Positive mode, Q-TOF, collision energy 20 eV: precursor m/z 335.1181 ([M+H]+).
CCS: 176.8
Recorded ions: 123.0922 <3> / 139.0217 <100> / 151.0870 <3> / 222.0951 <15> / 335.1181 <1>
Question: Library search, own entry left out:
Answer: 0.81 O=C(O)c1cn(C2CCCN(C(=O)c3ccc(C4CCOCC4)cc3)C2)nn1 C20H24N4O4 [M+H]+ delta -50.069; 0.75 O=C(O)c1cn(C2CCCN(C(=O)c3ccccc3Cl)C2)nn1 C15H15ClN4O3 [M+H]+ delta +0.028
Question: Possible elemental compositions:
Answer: C10H22O12 (-0.9 ppm), C15H18N4O3S (+2.6 ppm), C21H19O2P (-4.3 ppm), C12H22ClF3N2OS (+4.4 ppm); 79 CHNOPSFCl formulas within 10 ppm
Question: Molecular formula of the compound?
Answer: C15H18N4O3S
Question: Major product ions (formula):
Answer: 222.0951 C12H16NOS+, 139.0217 C7H7OS+
Question: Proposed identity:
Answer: 1-[1-(3-ethylthiophene-2-carbonyl)piperidin-3-yl]-1H-1,2,3-triazole-4-carboxylic acid
Question: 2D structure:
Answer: n1(C2CCCN(C(=O)c3sccc3CC)C2)cc(C(=O)O)nn1
